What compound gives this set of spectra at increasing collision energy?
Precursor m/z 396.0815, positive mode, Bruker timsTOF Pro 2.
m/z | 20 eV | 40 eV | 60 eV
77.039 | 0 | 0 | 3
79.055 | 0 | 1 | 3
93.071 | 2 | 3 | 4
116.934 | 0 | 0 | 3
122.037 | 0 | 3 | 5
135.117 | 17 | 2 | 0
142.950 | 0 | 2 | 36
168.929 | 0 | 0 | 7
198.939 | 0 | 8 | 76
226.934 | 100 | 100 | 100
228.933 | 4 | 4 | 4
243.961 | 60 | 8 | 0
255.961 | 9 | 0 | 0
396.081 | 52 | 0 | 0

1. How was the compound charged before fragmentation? [M+H]+
2. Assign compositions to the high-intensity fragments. 243.961 C8H7BrNO3+, 226.934 C8H4BrO3+, 198.939 C7H4BrO2+, 142.950 C5H4Br+, 135.117 C10H15+
3. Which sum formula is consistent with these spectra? C18H22BrNO4
4. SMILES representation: O=C(NCC1(C2CCCCO2)CCC1)c1cc2c(cc1Br)OCO2
